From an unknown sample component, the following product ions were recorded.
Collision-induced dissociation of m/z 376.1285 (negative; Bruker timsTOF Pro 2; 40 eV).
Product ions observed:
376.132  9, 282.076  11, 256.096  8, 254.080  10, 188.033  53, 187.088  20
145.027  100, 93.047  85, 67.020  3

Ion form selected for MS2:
[M-H]-
Neutral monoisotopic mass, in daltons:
377.1351
Q: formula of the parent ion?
C19H17F3N3O2-
Which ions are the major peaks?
282.076 C14H11F3NO2-, 256.096 C13H13F3NO-, 254.080 C13H11F3NO-, 188.033 C8H5F3NO-, 187.088 C11H11N2O-, 145.027 C7H4F3-
What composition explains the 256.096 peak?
C13H13F3NO-
Single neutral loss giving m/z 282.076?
C5H6N2
Which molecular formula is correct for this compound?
C19H18F3N3O2
In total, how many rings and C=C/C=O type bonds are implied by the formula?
11
Q: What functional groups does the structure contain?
amide; benzene ring; pyridine; piperidine; trifluoromethyl
Output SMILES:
O=C(Nc1cccnc1)C1CCN(C(=O)c2ccc(C(F)(F)F)cc2)CC1
